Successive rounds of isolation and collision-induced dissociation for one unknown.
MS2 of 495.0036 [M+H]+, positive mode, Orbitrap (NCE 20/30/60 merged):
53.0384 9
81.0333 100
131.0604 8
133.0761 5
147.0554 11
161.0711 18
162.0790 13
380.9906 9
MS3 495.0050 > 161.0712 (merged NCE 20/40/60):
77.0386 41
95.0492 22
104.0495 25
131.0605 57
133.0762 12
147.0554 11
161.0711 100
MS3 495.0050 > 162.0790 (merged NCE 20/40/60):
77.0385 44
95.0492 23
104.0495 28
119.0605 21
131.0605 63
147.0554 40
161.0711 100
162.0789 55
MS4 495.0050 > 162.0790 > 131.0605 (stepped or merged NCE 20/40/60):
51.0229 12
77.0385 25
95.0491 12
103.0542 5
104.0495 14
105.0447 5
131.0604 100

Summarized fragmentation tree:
C20H20BrN2O4S2+ -(C11H11BrO3S2)-> C9H9N2O+
C20H20BrN2O4S2+ -(C11H10BrO3S2)-> C9H10N2O+ -(CH3O)-> C8H7N2+
FORMULA	C20H19BrN2O4S2
SMILES	COc1ccc(C=NNS(=O)(=O)c2ccc(Br)cc2)cc1CSCc1ccco1
